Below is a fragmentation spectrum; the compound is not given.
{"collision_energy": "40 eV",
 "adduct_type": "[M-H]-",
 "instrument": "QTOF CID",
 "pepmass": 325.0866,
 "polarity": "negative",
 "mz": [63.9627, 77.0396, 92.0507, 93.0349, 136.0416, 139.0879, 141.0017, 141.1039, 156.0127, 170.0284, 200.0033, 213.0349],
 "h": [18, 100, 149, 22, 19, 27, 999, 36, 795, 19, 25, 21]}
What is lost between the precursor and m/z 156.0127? C8H11NO3
What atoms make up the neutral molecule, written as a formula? C14H18N2O5S
Give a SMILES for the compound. C(C)C1CC1NC(=O)CNS(=O)(=O)c1ccc(C(=O)O)cc1
Which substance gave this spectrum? rac-4-[({[(1R,2R)-2-ethylcyclopropyl]carbamoyl}methyl)sulfamoyl]benzoic acid
